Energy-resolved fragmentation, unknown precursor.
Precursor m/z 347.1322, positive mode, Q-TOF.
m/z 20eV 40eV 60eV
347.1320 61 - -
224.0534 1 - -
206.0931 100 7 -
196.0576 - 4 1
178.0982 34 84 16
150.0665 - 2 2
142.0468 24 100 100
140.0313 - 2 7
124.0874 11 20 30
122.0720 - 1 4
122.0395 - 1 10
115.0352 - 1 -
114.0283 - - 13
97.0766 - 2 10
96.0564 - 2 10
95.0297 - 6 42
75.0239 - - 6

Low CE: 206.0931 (C10H12N3O2+) most intense. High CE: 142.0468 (C7H6F2N+) most intense.
Which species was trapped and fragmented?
[M+H]+
Assign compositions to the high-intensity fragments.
206.0931 C10H12N3O2+, 142.0468 C7H6F2N+, 124.0874 C6H10N3+, 122.0395 C7H5FN+, 97.0766 C5H9N2+, 95.0297 C6H4F+
Formula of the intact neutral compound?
C17H16F2N4O2
Translate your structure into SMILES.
c1cc(F)cc(F)c1N1CC(C(=O)N2CCCc3n[nH]cc32)CC1=O
